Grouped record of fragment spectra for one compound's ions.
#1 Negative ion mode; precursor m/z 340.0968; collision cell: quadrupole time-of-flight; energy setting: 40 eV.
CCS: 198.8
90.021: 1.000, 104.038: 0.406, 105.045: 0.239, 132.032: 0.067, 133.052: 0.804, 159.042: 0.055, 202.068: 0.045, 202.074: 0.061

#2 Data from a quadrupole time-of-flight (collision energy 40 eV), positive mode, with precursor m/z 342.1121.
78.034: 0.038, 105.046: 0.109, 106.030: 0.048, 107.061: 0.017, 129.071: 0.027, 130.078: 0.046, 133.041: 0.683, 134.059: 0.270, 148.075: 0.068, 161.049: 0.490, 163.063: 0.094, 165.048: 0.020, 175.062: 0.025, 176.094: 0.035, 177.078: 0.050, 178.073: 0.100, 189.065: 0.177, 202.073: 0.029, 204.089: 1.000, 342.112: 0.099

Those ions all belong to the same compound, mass 341.1041 from 340.0968 as [M-H]-; 341.1048 from 342.1121 as [M+H]+.
What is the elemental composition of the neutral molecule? C17H16ClN5O. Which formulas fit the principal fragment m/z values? from the [M-H]- precursor, 202.074 C9H8N5O-, 133.052 C6H5N4-, 132.032 C5H2N5-. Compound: 3-methyl-N-[(1r,3r)-3-(4-chlorophenyl)cyclobutyl]-3H-[1,2,3]triazolo[4,5-b]pyridine-6-carboxamide. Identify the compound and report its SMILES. Cn1nnc2cc(C(=O)NC3CC(c4ccc(Cl)cc4)C3)cnc21.
